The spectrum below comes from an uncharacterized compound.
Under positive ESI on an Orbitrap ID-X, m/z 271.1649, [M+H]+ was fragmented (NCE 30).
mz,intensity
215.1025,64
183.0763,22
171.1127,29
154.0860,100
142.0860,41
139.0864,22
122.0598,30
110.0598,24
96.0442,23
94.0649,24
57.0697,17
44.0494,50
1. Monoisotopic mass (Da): 270.1580
2. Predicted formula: C13H22N2O4
3. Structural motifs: ester, methoxy, secondary amine, carbamate, pyrrolidine
4. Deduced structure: COC(=O)C1CNCC12CN(C(=O)OC(C)(C)C)C2
